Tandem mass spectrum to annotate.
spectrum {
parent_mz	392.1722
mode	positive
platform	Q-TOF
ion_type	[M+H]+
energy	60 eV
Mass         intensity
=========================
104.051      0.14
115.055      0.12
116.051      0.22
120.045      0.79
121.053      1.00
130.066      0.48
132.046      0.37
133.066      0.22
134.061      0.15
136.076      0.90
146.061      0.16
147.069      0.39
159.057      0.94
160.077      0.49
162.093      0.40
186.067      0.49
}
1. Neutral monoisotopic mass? 391.1644
2. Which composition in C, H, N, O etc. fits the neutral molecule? C21H21N5O3
3. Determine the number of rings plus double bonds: 14
4. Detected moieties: amide, lactam, methoxy, benzene ring
5. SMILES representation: COc1ccccc1N1CCC(NC(=O)c2ccccc2Cn2cncn2)C1=O
6. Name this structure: N-[1-(2-methoxyphenyl)-2-oxopyrrolidin-3-yl]-2-[(1H-1,2,4-triazol-1-yl)methyl]benzamide
